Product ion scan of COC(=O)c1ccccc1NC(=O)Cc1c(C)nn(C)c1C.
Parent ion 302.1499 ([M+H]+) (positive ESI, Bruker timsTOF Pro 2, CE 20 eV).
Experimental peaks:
strong (>30%): 123.0926 [C7H11N2+] 302.1504 [C16H20N3O3+]
medium (5-30%): 151.0873 [C8H11N2O+] 270.1238 [C15H16N3O2+]
Collision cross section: 176.6
